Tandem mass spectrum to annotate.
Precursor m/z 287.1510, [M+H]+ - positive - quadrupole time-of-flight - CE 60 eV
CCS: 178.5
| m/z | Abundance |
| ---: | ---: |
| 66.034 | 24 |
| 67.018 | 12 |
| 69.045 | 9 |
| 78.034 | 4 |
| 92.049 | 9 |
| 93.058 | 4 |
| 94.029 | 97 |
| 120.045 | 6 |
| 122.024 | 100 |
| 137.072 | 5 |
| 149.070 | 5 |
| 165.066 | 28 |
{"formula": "C15H18N4O2", "smiles": "O=C(NCCn1ccnc1)c1ccnc(OC2CCC2)c1", "name": "2-cyclobutoxy-N-[2-(1H-imidazol-1-yl)ethyl]pyridine-4-carboxamide"}
